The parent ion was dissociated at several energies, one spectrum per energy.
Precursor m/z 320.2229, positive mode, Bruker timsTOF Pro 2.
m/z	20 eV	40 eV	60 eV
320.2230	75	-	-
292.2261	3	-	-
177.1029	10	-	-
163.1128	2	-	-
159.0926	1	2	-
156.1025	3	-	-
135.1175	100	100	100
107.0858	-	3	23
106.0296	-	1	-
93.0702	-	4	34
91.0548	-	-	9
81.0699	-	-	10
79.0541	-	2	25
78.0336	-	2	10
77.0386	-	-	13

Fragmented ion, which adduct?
[M+H]+
Elemental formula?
C19H29NO3
Canonical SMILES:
CCOC(=O)C1CCN(C(=O)C23CC4CC(CC(C4)C2)C3)CC1
